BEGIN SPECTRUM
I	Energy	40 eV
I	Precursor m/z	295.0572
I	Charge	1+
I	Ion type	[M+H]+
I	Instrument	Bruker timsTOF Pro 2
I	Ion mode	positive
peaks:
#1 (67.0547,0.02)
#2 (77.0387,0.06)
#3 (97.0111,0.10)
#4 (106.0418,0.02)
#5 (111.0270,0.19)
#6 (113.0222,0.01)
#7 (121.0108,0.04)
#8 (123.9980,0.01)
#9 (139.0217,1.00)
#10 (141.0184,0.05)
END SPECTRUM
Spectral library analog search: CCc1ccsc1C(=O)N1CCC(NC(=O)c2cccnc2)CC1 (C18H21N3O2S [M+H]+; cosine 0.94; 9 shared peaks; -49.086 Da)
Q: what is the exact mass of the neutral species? 294.0497
Candidate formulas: C6H16Cl2N4O5 (+0.5 ppm), C13H14N2O2S2 (+0.9 ppm), C8H9F3N6OS (-3.9 ppm); 68 CHNOPSFCl formulas within 10 ppm
Empirical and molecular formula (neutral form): C13H14N2O2S2
Which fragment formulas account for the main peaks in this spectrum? 139.0217 C7H7OS+, 121.0108 C7H5S+, 111.0270 C6H7S+, 97.0111 C5H5S+
What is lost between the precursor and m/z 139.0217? C6H8N2OS
How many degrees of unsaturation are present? 8
Structure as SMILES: CCc1ccsc1C(=O)Nc1nc2c(s1)COCC2
